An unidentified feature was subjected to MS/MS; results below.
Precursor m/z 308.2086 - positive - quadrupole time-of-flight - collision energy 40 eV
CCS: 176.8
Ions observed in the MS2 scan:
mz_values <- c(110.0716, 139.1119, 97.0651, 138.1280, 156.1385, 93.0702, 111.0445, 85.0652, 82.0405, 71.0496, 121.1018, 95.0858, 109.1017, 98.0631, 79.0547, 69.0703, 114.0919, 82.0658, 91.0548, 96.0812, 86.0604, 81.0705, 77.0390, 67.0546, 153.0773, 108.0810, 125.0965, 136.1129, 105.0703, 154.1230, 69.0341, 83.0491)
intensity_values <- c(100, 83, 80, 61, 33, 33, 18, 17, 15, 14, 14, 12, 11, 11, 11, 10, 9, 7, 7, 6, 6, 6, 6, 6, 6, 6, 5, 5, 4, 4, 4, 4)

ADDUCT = [M+H]+
FORMULA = C15H25N5O2
SMILES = CCn1ncc(CNC(=O)N2CC(C)(C)C2C2CCCO2)n1
